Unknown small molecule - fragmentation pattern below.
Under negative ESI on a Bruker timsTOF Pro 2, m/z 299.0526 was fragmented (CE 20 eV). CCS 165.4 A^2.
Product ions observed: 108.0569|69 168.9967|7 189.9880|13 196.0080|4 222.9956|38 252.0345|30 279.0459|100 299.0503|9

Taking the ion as [M-H]-, the neutral mass is 299.0526 + 1.0073 = 300.0599 Da.
Formula: C12H11ClF2N4O, +3.1 ppm, RDBE 8 (one of 62 candidates at 10 ppm).
Assign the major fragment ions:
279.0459 C12H9ClFN4O-, loss of hydrogen fluoride (FH)
252.0345 C11H8ClFN3O-, loss of CH2FN
189.9880 C7H3ClF2NO-, loss of C5H7N3
108.0569 C5H6N3-, loss of C7H4ClF2NO
Suggested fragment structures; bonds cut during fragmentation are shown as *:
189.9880 *NC(=O)c1cc(F)c(Cl)cc1F
108.0569 *C(C)(C)c1nnc[nH]1
Confirmed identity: 4-chloro-2,5-difluoro-N-[2-(4H-1,2,4-triazol-3-yl)propan-2-yl]benzamide, C12H11ClF2N4O, CC(C)(NC(=O)c1cc(F)c(Cl)cc1F)c1nnc[nH]1
